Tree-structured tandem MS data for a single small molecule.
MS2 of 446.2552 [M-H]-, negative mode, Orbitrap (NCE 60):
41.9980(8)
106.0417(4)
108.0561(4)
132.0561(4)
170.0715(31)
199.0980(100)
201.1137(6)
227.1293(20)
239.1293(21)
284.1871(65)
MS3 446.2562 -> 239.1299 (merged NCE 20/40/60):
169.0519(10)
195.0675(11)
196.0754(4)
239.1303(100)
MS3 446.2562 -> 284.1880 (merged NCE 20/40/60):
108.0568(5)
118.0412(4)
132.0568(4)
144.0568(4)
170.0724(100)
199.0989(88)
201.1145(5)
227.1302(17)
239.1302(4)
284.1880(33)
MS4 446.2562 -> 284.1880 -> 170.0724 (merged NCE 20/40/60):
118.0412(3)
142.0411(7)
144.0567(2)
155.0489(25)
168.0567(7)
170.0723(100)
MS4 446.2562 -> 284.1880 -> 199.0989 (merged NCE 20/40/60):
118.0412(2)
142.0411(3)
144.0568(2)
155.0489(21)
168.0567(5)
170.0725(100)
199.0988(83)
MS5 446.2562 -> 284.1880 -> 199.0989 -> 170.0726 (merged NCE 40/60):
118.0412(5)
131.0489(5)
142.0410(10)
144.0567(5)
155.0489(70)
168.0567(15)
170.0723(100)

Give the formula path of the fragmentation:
C26H32N5O2- -(C12H17NO2)-> C14H15N4-
C26H32N5O2- -(C10H10O2)-> C16H22N5- -(C6H14N2)-> C10H8N3-
C26H32N5O2- -(C10H10O2)-> C16H22N5- -(C5H11N)-> C11H11N4- -(CH3N)-> C10H8N3-
What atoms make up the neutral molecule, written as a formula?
C26H33N5O2
Name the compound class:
Benzenoids / Benzene and substituted derivatives
Identity:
1-[3'-(CYCLOPENTYLAMINO)-1'H-SPIRO[PIPERIDINE-4,2'-PYRIDO[2,3-B]PYRAZIN]-1-YL]-2-(4-ETHOXYPHENYL)ETHAN-1-ONE
SMILES:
O=C(Cc1ccc(OCC)cc1)N1CCC2(CC1)Nc1cccnc1N=C2NC1CCCC1
